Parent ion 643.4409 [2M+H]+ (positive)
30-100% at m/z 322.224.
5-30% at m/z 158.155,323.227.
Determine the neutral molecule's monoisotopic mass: 321.2165
Determine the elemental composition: C16H27N5O2
For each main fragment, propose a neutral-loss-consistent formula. 322.224 C16H28N5O2+, 158.155 C9H20NO+
Can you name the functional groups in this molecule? alcohol, urea
Give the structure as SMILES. CC(O)CN(C(=O)NCc1nnc2n1CCC2)C1CCCCC1
Instrument: Bruker timsTOF Pro 2
Collision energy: 20 eV
Collision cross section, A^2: 241.8
